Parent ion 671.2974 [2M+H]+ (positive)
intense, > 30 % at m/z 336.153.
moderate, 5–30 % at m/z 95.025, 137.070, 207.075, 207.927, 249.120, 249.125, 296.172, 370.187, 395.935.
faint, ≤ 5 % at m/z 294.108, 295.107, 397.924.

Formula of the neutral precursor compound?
C17H19F2N3O2
Assign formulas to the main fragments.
137.070 C7H9N2O+, 95.025 C4H3N2O+
Predicted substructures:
amide; benzene ring; morpholine; pyrazole; aryl fluoride
Molecular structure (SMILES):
CC(C)n1cc(C(=O)N2CCOC(c3ccc(F)c(F)c3)C2)cn1
Chemical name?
2-(3,4-difluorophenyl)-4-[1-(propan-2-yl)-1H-pyrazole-4-carbonyl]morpholine
Which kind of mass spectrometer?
Bruker timsTOF Pro 2
CE:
stepped 20/40/60 eV
Collision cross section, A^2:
252.6
